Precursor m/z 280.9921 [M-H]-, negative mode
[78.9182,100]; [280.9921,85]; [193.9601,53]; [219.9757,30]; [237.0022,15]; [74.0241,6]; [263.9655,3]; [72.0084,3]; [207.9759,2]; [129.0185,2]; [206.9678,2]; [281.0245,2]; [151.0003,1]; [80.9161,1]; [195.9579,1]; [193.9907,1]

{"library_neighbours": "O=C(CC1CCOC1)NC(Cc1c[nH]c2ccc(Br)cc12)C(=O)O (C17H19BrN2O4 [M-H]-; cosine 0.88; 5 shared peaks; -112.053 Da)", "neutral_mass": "282.0004", "formula": "C11H11BrN2O2", "fragments": "219.9757 C10H7BrN-, 193.9601 C8H5BrN-, 78.9182 Br-", "smiles": "NC(Cc1c[nH]c2cc(Br)ccc12)C(=O)O", "instrument": "Orbitrap ID-X", "collision_energy": "stepped or merged NCE 20/30/60"}
